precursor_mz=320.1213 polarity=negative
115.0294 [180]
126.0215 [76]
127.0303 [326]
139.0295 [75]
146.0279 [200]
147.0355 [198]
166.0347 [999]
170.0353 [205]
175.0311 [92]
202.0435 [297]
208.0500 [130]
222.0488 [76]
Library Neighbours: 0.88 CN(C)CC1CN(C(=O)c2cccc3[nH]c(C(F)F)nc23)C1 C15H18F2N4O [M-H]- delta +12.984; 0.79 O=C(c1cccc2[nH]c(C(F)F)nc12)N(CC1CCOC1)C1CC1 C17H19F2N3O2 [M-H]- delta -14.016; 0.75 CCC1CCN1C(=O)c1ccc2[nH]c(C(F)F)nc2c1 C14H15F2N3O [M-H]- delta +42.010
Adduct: [M-H]-
Formula: C16H17F2N3O2
Precursor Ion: C16H16F2N3O2-
Fragments: 170.0353 C9H4N3O-; 166.0347 C8H4F2N2-; 147.0355 C8H4FN2-; 146.0279 C8H3FN2-; 127.0303 C8H3N2-
Smiles: O=C(c1cccc2[nH]c(C(F)F)nc12)N1CC(C2CCOC2)C1
Instrument: Bruker timsTOF Pro 2
Collision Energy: 60 eV
Ccs: 172.3
